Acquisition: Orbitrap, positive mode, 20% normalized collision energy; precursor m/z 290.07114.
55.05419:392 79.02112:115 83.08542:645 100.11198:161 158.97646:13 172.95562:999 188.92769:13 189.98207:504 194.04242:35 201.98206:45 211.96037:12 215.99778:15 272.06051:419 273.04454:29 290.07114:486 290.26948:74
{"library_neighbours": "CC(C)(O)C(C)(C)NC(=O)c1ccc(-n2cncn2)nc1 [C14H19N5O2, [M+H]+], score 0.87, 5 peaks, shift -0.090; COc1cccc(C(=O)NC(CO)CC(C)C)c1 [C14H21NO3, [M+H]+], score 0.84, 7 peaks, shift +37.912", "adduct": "[M+H]+", "candidate_formulas": "C13H17Cl2NO2 (+0.8 ppm), C12H17ClNO3P (+1.4 ppm), C12H11N5O2S (+1.8 ppm), C10H18Cl2FNO3 (-3.2 ppm), C11H16ClN3O2S (-4.5 ppm); 23 CHNOPSFCl formulas within 5 ppm", "formula": "C13H17Cl2NO2", "fragments": "272.06051 C13H16Cl2NO+, 201.98206 C8H6Cl2NO+, 189.98207 C7H6Cl2NO+, 172.95562 C7H3Cl2O+, 100.11198 C6H14N+, 83.08542 C6H11+, 55.05419 C4H7+", "neutral_losses": "H2O (water) to 272.06051", "rdbe": "5", "groups": "amide; alcohol; benzene ring; aryl chloride", "smiles": "CC(C)CC(CO)NC(=O)c1cc(Cl)cc(Cl)c1"}
